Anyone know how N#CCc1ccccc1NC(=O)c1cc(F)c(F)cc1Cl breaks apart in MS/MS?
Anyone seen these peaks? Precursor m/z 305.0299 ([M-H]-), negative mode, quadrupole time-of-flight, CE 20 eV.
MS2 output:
Ion m/z    int (%)    assignment
146.983    18         C6H2ClF2-
157.041    100        C9H5N2O-
269.054    15         C15H7F2N2O-
305.031    48         C15H8ClF2N2O-
Collision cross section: 162.9
